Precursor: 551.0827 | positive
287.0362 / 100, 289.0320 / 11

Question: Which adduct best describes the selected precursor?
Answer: [2M+Na]+
Question: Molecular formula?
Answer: C13H10ClFN2O
Question: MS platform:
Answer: Bruker timsTOF Pro 2
Question: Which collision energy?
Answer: stepped 20/40/60 eV
Question: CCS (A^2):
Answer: 225.1
